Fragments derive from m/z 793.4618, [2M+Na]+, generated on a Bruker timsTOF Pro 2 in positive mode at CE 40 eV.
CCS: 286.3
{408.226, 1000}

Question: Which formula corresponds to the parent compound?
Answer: C22H31N3O3
Question: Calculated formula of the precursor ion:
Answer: C44H62N6NaO6+
